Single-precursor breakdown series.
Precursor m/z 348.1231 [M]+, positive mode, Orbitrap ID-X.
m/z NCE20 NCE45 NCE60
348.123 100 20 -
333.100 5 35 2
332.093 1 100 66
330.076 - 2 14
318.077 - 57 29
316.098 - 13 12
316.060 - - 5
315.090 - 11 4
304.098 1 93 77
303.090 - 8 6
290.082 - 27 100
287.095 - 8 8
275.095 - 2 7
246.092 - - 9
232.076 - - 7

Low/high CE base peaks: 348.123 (C21H18NO4+) / 290.082 (C18H12NO3+).
{"fragments": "333.100 C20H15NO4+; 332.093 C20H14NO4+; 318.077 C19H12NO4+; 316.098 C20H14NO3+; 315.090 C20H13NO3+; 304.098 C19H14NO3+; 290.082 C18H12NO3+", "formula": "C21H18NO4+", "name": "chelerythrine", "smiles": "COc1ccc2c(c[n+](C)c3c4cc5c(cc4ccc23)OCO5)c1OC", "main_family": "Papaveraceae"}
